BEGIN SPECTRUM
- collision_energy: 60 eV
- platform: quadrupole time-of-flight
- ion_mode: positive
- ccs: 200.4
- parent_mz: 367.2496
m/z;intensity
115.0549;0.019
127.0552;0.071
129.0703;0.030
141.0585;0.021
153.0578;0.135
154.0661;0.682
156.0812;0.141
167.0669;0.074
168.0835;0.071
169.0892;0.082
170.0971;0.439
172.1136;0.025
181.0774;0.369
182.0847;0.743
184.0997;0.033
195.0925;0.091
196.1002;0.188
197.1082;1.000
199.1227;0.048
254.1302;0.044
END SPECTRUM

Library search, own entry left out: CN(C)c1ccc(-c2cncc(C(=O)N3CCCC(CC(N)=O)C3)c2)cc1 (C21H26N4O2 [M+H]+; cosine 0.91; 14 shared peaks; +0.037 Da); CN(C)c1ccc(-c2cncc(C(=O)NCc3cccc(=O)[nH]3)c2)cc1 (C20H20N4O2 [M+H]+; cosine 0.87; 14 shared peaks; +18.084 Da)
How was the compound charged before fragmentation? [M+H]+
Possible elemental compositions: C22H30N4O (+1.0 ppm), C14H31FN6O4 (+8.9 ppm), C20H40Cl2O (-9.0 ppm); 27 CHNOPSFCl formulas within 10 ppm
Write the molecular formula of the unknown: C22H30N4O
Annotated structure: CCN(C)CC1CCN(C(=O)c2cncc(-c3ccc(N(C)C)cc3)c2)C1
